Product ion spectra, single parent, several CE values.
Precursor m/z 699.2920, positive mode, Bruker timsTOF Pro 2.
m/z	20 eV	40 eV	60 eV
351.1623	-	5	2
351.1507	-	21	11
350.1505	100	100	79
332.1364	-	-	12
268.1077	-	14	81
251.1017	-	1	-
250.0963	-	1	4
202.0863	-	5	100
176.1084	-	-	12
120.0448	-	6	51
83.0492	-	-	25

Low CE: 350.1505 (C20H20N3O3+) most intense. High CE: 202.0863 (C12H12NO2+) most intense.
Adduct	[2M+H]+
Fragments	350.1505 C20H20N3O3+; 268.1077 C15H14N3O2+; 202.0863 C12H12NO2+; 176.1084 C11H14NO+; 120.0448 C7H6NO+; 83.0492 C5H7O+
Formula	C20H19N3O3
Smiles	Cc1nc2cc(NC(=O)c3ccc(NC(=O)C4CC4C)cc3)ccc2o1
